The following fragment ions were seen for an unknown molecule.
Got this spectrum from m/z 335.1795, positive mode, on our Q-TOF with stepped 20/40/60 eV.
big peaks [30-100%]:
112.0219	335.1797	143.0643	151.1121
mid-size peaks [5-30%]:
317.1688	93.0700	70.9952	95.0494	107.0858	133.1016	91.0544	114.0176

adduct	[M+H]+
formula	C18H26N2O2S
groups	amide; alcohol; thiazole
smiles	Cc1nc(CN(C)C(=O)CC23CC4CC(CC(O)(C4)C2)C3)cs1
name	2-(3-hydroxyadamantan-1-yl)-N-methyl-N-[(2-methyl-1,3-thiazol-4-yl)methyl]acetamide
